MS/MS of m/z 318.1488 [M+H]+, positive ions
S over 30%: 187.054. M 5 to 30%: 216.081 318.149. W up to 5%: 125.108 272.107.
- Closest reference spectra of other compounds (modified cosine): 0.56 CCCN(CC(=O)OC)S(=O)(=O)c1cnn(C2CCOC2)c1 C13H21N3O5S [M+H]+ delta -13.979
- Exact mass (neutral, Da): 317.1409
- Provide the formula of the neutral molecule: C13H23N3O4S
- Translate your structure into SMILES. CCOC(=O)C(C)CNS(=O)(=O)c1c(C)nn(CC)c1C
- Identify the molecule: ethyl 3-(1-ethyl-3,5-dimethyl-1H-pyrazole-4-sulfonamido)-2-methylpropanoate
- Which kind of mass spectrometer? Bruker timsTOF Pro 2
- CE: 20 eV
- CCS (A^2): 170.4
